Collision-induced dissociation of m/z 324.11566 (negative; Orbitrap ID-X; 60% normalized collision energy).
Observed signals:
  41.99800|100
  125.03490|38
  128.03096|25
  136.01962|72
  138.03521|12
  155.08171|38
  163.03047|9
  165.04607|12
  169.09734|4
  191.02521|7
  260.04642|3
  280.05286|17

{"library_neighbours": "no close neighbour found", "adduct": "[M-H]-", "formula": "C15H17F2N3O3", "precursor_ion": "C15H16F2N3O3-", "name": "2-(4,4-diethyl-2,5-dioxoimidazolidin-1-yl)-N-(2,4-difluorophenyl)acetamide", "smiles": "CCC1(CC)NC(=O)N(CC(=O)Nc2ccc(F)cc2F)C1=O"}
